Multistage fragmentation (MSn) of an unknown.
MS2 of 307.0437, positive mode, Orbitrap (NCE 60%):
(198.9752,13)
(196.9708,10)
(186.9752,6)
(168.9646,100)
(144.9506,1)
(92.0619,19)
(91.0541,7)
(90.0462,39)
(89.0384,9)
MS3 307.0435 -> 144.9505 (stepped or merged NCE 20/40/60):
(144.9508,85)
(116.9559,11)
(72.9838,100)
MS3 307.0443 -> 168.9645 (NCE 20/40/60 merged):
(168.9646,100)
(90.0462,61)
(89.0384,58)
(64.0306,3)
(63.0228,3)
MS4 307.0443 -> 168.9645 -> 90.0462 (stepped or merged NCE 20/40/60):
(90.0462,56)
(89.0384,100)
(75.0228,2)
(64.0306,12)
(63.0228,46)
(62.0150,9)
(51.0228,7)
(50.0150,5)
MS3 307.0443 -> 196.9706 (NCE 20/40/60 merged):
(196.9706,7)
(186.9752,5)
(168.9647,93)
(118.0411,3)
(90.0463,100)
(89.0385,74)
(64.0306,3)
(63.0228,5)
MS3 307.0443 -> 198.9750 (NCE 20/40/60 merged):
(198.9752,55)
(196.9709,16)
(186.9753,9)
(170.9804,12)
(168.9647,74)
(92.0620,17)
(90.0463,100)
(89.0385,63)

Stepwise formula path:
C14H16BrN2O+ -(C7H10N2O)-> C7H6Br+ -(Br)-> C7H6+
C14H16BrN2O+ -(C6H8N2)-> C8H8BrO+
1. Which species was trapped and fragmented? [M+H]+
2. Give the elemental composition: C14H15BrN2O
3. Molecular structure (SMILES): COc1ccc(Br)cc1CNCc1ccncc1
4. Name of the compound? 1-(5-bromo-2-methoxyphenyl)-N-(pyridin-4-ylmethyl)methanamine
